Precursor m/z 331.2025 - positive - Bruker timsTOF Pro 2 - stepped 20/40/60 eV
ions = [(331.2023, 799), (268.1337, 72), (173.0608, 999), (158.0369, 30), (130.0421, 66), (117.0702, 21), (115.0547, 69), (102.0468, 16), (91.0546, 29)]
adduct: [M+H]+
formula: C19H26N2O3
smiles: CCc1ccc2occ(C(=O)N3CCCC(O)(CN(C)C)C3)c2c1
